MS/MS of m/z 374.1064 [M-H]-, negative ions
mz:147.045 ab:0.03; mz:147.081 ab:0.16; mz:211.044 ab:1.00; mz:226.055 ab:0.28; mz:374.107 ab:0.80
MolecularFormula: C19H21NO5S. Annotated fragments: 226.055 C10H12NO3S-, 211.044 C10H11O3S-, 147.081 C10H11O-. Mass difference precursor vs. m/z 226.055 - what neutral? C9H8O2. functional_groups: carboxylic acid, sulfonamide, benzene ring. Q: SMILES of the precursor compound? CC1(C)Cc2cc(S(=O)(=O)NC(Cc3ccccc3)C(=O)O)ccc2O1. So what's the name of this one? (2S)-2-(2,2-dimethyl-2,3-dihydro-1-benzofuran-5-sulfonamido)-3-phenylpropanoic acid. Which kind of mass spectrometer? Bruker timsTOF Pro 2. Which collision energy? stepped 20/40/60 eV. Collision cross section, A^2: 191.5.
